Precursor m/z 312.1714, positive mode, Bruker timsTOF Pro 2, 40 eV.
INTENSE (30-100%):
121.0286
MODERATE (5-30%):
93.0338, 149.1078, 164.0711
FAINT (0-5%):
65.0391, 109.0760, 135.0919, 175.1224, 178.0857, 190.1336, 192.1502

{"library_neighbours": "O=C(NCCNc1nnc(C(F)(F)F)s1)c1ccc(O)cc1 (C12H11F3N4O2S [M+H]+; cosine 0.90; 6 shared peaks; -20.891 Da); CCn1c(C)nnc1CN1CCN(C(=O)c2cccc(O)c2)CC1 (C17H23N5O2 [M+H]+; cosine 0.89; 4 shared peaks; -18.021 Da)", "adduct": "[M+H]+", "candidate_formulas": "C18H21N3O2 (+2.4 ppm), C8H19F2N9O2 (+3.7 ppm), C10H25N5O4S (+4.5 ppm), C13H27FNO4P (-6.6 ppm), C11H18FN9O (+7.4 ppm); 24 CHNOPSFCl formulas within 10 ppm", "formula": "C18H21N3O2", "smiles": "Cc1cccc(N2CCN(C(=O)c3cccc(O)c3)C(C)C2)n1", "name": "3-[2-methyl-4-(6-methylpyridin-2-yl)piperazine-1-carbonyl]phenol"}
